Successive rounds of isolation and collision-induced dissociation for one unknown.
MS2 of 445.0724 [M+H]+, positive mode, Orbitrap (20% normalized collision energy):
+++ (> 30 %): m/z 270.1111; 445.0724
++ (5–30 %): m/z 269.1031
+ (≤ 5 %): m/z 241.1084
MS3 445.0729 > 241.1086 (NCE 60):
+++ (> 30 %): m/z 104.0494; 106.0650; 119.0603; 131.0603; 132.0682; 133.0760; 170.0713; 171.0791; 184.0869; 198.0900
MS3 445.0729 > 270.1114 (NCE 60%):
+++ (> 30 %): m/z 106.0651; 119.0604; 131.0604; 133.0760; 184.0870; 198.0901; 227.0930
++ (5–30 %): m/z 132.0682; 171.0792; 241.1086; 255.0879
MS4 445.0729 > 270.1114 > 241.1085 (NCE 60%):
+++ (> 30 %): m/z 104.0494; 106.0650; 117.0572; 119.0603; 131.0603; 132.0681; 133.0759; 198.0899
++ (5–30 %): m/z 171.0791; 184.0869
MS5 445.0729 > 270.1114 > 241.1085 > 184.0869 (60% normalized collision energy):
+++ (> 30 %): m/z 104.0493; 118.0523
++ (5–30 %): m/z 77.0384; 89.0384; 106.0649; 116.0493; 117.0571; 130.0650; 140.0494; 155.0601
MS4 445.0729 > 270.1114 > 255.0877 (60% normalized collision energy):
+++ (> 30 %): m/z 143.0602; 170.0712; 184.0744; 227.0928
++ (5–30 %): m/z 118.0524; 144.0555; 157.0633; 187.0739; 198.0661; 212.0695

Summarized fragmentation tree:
C20H18ClN4O4S+ -(C7H5ClO3S)-> C13H13N4O+
Q: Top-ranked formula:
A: C20H17ClN4O4S
Q: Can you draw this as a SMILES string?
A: COc1ccc2nc(-c3ccc(OC)c(NS(=O)(=O)c4ccccc4Cl)c3)cn2n1
